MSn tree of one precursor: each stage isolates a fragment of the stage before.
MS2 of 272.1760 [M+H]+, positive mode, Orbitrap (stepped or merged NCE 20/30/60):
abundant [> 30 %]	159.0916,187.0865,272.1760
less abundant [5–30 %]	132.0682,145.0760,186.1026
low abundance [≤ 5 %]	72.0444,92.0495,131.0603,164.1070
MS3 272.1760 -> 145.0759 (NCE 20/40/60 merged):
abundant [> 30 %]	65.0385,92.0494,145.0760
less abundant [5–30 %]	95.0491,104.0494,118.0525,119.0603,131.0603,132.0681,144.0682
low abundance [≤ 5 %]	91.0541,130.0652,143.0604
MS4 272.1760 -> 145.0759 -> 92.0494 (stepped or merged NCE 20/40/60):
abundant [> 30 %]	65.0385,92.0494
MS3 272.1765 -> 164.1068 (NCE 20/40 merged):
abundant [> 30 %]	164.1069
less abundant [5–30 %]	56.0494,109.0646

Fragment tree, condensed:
C16H22N3O+ -(C7H13NO)-> C9H9N2+ -(C3H3N)-> C6H6N+
FORMULA: C16H21N3O
SMILES: O=C(CCCc1nc2ccccc2[nH]1)NC1CCCC1
